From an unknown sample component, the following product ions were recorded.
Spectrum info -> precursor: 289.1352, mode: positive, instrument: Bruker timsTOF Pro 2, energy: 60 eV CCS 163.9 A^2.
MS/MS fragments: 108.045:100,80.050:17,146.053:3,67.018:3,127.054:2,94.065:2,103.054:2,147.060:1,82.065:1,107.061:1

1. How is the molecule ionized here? [M+H]+
2. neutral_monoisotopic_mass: 288.1274
3. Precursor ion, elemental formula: C16H18FN2O2+
4. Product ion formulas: 146.053 C10H7F+, 108.045 C6H6NO+, 80.050 C5H6N+, 67.018 C4H3O+
5. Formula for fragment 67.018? C4H3O+
6. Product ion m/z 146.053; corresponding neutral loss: C6H11N2O2
7. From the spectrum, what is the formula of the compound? C16H17FN2O2
8. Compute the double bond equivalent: 9
9. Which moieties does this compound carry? amide; alcohol; benzene ring; pyrrolidine; aryl fluoride
10. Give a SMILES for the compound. Cc1[nH]ccc1C(=O)N1CC(O)CC1c1ccc(F)cc1
